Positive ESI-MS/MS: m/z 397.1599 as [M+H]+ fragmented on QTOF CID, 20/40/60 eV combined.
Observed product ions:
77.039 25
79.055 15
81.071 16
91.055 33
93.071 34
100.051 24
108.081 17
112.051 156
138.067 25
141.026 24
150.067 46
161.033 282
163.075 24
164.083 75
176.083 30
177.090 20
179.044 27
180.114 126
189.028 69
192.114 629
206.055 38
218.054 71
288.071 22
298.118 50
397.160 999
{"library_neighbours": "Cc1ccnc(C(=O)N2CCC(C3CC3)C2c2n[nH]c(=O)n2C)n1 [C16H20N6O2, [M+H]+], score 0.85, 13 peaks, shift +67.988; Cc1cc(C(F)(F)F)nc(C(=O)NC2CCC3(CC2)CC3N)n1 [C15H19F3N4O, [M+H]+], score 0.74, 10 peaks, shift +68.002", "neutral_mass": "396.1522", "formula": "C17H19F3N6O2", "fragments": "218.054 C8H7F3N3O+, 189.028 C7H4F3N2O+, 161.033 C6H4F3N2+", "smiles": "Cc1cc(C(F)(F)F)nc(C(=O)N2CCC(C3CC3)C2c2n[nH]c(=O)n2C)n1"}
